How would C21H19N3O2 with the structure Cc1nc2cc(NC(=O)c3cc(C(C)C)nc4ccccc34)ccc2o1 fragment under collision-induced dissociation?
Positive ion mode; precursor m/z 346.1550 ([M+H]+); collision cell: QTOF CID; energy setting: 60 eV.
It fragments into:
LARGE [>30%] at m/z 129.0706, 156.0814 [C11H10N+], 171.1050 [C12H13N+].
MEDIUM [5-30%] at m/z 128.0629, 155.0738 [C11H9N+], 170.0970 [C12H12N+], 172.0768.
